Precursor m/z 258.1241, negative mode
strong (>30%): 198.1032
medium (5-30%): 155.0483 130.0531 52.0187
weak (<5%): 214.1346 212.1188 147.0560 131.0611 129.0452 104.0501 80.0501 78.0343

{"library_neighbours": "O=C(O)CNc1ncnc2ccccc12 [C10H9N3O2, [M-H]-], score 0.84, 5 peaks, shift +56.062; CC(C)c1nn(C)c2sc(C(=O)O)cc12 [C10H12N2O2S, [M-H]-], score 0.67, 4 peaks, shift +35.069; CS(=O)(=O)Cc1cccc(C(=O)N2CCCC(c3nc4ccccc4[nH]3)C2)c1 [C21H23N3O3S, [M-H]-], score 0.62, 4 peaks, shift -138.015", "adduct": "[M-H]-", "candidate_formulas": "C11H21ClF3N (-0.3 ppm), C9H18ClN7 (+0.6 ppm), C9H17F4N3O (+2.3 ppm), C14H17N3O2 (-2.7 ppm), C6H19ClFN7O (-3.8 ppm); 6 CHNOPSFCl formulas within 5 ppm", "formula": "C14H17N3O2", "precursor_ion": "C14H16N3O2-", "fragments": "214.1346 C13H16N3-; 212.1188 C13H14N3-; 198.1032 C12H12N3-; 155.0483 C9H5N3-; 147.0560 C8H7N2O-; 131.0611 C8H7N2-; 130.0531 C8H6N2-; 104.0501 C7H6N-", "rdbe": "8", "groups": "carboxylic acid, pyridine, pyrazole", "smiles": "CC(C)(C)c1cc(C(=O)O)nn1Cc1cccnc1", "instrument": "Orbitrap ID-X", "collision_energy": "NCE 60"}
